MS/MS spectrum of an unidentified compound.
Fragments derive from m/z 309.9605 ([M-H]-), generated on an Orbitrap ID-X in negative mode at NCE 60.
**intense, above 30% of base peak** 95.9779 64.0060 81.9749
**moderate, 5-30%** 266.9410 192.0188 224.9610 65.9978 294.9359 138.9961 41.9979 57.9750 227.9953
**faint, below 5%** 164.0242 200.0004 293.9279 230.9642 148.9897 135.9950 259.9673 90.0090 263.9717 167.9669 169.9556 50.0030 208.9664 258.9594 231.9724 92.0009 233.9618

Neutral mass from [M-H]-: 309.9605 + 1.0073 = 310.9678 Da.
At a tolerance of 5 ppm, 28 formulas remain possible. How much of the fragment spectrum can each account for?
C10H3ClFN5O2S -0.7 ppm, 82%
C11H7ClN3O2PS -2.4 ppm, 100%
C12H7Cl2N3OS -2.9 ppm, 100%
C7H4ClF2N5O3S -4.4 ppm, 85%
Result: C12H7Cl2N3OS (-2.9 ppm, RDBE 10). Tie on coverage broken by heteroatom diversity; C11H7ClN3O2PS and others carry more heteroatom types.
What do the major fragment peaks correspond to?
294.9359 C11H3Cl2N3OS-, loss of a methyl radical (CH3)
293.9279 C11H2Cl2N3OS-, loss of CH4
266.9410 C10H3Cl2N3S-, loss of C2H3O
227.9953 C11H3ClN3O-, loss of CH3ClS
200.0004 C10H3ClN3-, loss of C2H3ClOS
192.0188 C11H2N3O-, loss of CH4Cl2S
41.9979 CNO-, loss of C11H6Cl2N2S; cyanate
Fragment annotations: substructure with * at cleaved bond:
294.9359 *Sc1nc(-c2ccc(Cl)cc2Cl)[nH]c(=O)c1C#N
293.9279 *Sc1nc(-c2ccc(Cl)cc2Cl)[nH]c(=O)c1C#N
Candidate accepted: c1cc(Cl)cc(Cl)c1-c1nc(SC)c(C#N)c(=O)[nH]1, C12H7Cl2N3OS.
